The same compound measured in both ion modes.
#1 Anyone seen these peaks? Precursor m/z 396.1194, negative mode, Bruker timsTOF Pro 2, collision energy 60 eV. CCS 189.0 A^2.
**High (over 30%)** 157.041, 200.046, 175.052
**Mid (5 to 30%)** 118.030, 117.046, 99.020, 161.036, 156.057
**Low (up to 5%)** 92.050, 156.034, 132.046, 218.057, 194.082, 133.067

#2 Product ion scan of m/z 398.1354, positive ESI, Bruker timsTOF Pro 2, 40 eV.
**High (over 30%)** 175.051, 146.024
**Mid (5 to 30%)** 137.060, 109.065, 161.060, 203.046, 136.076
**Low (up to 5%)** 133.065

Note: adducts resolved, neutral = 397.1267 from 396.1194 as [M-H]-; 397.1281 from 398.1354 as [M+H]+.
Formula	C20H19N3O6
Fragments	from the [M-H]- precursor, 200.046 C10H6N3O2-; 175.052 C9H7N2O2-; 161.036 C8H5N2O2-; 157.041 C9H5N2O-; 117.046 C7H5N2-
Smiles	c1ccc(OC)cc1C(CC(=O)O)NC(=O)Cn1c(=O)[nH]c2ccccc2c1=O
